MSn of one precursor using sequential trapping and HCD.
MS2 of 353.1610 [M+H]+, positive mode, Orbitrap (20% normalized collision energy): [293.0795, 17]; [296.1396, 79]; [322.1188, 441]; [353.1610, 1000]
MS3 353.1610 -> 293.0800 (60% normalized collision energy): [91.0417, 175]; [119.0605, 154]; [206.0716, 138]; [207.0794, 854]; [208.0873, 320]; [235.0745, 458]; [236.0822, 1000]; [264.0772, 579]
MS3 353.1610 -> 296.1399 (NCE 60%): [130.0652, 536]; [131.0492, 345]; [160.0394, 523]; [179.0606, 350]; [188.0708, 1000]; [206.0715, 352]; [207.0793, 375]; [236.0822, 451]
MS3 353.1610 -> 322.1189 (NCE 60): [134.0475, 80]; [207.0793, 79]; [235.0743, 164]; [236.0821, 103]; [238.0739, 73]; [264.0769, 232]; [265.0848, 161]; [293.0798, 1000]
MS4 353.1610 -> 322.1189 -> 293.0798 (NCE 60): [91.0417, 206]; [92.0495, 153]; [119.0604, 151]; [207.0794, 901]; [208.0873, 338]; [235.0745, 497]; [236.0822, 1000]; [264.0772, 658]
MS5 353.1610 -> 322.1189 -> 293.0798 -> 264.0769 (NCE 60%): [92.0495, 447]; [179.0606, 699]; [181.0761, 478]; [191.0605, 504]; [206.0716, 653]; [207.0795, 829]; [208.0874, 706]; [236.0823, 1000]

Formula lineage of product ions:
C19H21N4O3+ -(C3H10N)-> C16H11N3O3+
C19H21N4O3+ -(C2H3NO)-> C17H18N3O2+
C19H21N4O3+ -(CH5N)-> C18H16N3O3+ -(C2H5)-> C16H11N3O3+ -(CHO)-> C15H10N3O2+
1. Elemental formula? C19H20N4O3
2. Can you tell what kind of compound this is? Organoheterocyclic compounds > Benzodiazepines
3. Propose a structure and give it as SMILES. CNC(=O)N1N=C(c2ccc(N)cc2)c2cc3c(cc2CC1C)OCO3
